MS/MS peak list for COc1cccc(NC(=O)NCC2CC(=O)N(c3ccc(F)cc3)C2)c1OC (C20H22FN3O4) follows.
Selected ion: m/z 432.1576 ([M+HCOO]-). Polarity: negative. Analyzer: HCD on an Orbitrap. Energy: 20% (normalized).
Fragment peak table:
Moderate (5-30%): 41.998 / 44.998 / 137.048
Intense (30-100%): 152.071 / 207.093 / 233.072 / 386.151
